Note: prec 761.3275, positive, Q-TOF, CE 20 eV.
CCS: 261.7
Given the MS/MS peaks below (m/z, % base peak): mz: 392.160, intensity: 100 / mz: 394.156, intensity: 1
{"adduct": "[2M+Na]+", "formula": "C20H23N3O4", "precursor_ion": "C40H46N6NaO8+"}
